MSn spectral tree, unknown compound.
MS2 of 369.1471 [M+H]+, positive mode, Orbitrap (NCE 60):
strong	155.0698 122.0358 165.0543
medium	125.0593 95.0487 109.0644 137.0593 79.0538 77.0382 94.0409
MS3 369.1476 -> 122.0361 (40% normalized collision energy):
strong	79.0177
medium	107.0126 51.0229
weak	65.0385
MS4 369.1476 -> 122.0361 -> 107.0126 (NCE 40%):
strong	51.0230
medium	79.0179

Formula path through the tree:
C17H25N2O5S+ -(C10H19N2O3S)-> C7H6O2+ -(CH3)-> C6H3O2+
Formula	C17H24N2O5S
Smiles	COc1cc(OC)cc(C(=O)N2CCN(C3CCS(=O)(=O)C3)CC2)c1
